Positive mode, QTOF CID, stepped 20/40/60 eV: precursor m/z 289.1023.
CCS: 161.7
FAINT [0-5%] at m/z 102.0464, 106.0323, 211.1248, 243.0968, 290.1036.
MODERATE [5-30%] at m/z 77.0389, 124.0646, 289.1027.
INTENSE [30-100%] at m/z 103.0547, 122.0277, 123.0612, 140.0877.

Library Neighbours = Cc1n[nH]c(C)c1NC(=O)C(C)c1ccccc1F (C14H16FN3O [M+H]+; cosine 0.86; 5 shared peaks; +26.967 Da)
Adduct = [M+H]+
Formula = C12H17FN2O3S
Diagnostic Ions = 77.0389 = phenyl
Groups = amide, sulfonamide, benzene ring, aryl fluoride
Smiles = O=S(C)(=O)NC(C)C(=O)NCCc1ccc(F)cc1
